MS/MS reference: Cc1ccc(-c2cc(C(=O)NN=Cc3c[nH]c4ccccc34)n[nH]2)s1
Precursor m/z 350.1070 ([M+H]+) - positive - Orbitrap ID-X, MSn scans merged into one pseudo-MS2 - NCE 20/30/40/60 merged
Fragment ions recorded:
<mz_array>350.107 209.038 208.054 191.027 160.087 143.060 142.052 136.021 135.026 116.049 111.026 109.011 91.054 89.038 65.039 63.023</mz_array>
<intensity_array>84 100 12 59 31 82 11 46 33 50 18 22 24 49 14 12</intensity_array>
<label>"C18H16N5OS+" "" "C9H10N3OS+" "C9H7N2OS+" "C9H10N3+" "C9H7N2+" "C9H6N2+" "" "" "C8H6N+" "" "" "" "" "" ""</label>
